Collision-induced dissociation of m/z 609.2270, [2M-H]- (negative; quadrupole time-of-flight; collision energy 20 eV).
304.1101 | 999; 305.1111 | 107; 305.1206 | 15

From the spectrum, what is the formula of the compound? C15H16FN3O3. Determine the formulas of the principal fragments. 304.1101 C15H15FN3O3-.
